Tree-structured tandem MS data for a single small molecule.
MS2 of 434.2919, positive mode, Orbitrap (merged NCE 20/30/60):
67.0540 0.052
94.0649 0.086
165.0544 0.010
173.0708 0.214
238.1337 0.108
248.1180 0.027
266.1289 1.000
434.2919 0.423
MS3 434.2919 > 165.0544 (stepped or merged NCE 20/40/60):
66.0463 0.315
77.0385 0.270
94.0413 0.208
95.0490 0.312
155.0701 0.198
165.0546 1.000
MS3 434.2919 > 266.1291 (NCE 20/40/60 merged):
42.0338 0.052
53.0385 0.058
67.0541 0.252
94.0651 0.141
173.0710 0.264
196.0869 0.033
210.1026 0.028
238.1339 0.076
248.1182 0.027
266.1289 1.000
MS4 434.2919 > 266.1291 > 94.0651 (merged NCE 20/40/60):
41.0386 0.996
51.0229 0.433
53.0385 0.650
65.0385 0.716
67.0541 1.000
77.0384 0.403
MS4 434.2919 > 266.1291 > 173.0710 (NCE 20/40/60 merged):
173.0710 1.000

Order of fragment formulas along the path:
C26H36N5O+ -(C10H20N2)-> C16H16N3O+ -(C10H8N2O)-> C6H8N+
C26H36N5O+ -(C10H20N2)-> C16H16N3O+ -(C6H7N)-> C10H9N2O+
1. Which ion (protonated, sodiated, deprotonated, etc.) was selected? [M+H]+
2. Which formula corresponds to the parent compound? C26H35N5O
3. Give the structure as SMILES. O=C(C1CCCN(c2ccc(-c3ccccc3)nn2)C1)N1CCN(C2CCCCC2)CC1
4. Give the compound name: 3-[3-(4-CYCLOHEXYLPIPERAZINE-1-CARBONYL)PIPERIDIN-1-YL]-6-PHENYLPYRIDAZINE
